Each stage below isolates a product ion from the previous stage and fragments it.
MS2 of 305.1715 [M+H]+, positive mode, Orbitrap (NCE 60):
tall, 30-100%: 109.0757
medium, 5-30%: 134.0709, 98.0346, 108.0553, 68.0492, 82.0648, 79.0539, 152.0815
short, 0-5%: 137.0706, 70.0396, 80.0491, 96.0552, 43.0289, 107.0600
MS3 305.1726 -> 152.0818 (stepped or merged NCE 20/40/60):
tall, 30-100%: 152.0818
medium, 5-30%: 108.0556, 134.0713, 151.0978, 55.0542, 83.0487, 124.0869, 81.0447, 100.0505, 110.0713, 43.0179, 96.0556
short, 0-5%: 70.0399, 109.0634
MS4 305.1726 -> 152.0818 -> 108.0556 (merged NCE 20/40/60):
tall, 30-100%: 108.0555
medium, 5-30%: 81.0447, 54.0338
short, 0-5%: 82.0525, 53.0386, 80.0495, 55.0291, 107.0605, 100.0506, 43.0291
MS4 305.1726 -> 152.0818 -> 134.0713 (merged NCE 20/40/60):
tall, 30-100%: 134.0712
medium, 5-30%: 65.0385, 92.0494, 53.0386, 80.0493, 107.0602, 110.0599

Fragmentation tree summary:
C14H21N6O2+ -(C7H11N3O)-> C7H10N3O+ -(C2H4O)-> C5H6N3+
C14H21N6O2+ -(C7H11N3O)-> C7H10N3O+ -(H2O)-> C7H8N3+
Which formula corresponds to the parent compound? C14H20N6O2
Proposed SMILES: c1(C)cc(C)n(CC(=O)NCC2CCC(c3ncn[nH]3)O2)n1
